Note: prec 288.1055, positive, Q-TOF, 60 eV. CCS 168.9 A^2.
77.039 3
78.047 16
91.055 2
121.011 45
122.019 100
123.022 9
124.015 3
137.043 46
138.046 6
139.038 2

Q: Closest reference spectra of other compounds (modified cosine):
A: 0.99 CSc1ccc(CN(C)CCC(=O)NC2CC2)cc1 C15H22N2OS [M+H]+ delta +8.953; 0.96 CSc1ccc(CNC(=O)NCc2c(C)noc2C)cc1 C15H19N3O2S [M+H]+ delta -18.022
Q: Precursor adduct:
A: [M+H]+
Q: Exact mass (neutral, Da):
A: 287.0980
Q: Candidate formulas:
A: C16H17NO2S (+0.8 ppm), C13H15F2NO4 (+4.6 ppm), C9H14FN7OS (+6.2 ppm), C13H16ClF2N3 (-6.5 ppm); 32 CHNOPSFCl formulas within 10 ppm
Q: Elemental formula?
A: C16H17NO2S
Q: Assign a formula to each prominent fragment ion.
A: 137.043 C8H9S+, 122.019 C7H6S+, 121.011 C7H5S+, 78.047 C6H6+
Q: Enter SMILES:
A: CSc1ccc(CN(C)C(=O)c2ccccc2O)cc1
Q: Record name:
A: 2-hydroxy-N-methyl-N-{[4-(methylsulfanyl)phenyl]methyl}benzamide
